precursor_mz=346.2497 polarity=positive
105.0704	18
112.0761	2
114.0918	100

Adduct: [M+H]+
Candidate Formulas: C13H31N9S (+0.3 ppm), C20H31N3O2 (+2.3 ppm), C15H31F4N3O (+6.1 ppm), C13H28FN9O (+6.8 ppm), C25H31N (-9.3 ppm); 14 CHNOPSFCl formulas within 10 ppm
Formula: C20H31N3O2
Precursor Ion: C20H32N3O2+
Fragments: 114.0918 C6H12NO+, 105.0704 C8H9+
Smiles: Cc1ccc(CN2CCCN(C(=O)CN3CCOCC3C)CC2)cc1
Instrument: Bruker timsTOF Pro 2
Collision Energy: 40 eV
Ccs: 183.4
